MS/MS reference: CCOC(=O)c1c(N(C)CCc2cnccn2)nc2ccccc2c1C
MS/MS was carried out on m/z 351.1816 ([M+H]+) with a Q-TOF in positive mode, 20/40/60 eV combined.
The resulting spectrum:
m/z = 245.1290,201.1030,257.1292,199.0874,107.0606,351.1818,156.0814,142.0657
Height = 999,700,613,596,505,418,270,200
CCS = 180.8
